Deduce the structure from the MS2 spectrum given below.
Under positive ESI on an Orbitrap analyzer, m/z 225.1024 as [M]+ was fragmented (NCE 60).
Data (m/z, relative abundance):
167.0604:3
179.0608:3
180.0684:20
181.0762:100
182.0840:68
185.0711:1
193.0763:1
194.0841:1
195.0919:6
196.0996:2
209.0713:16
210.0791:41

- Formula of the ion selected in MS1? C14H13N2O+
- Assigned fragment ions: 210.0791 C13H10N2O+; 209.0713 C13H9N2O+; 195.0919 C13H11N2+; 182.0840 C12H10N2+; 181.0762 C12H9N2+; 180.0684 C12H8N2+; 179.0608 C12H7N2+; 167.0604 C11H7N2+
- Fragment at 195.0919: C13H11N2+
- Neutral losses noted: CH3 (a methyl radical) to 210.0791; CH2O (formaldehyde) to 195.0919
- Give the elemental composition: C14H13N2O+
- Superclass/class: Diazanaphthalenes / Benzodiazines
- Functional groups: methoxy; benzene ring
- SMILES: COc1cccc2c1nc1ccccc1[n+]2C
- Name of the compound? 1-methoxy-5-methylphenazin-5-ium
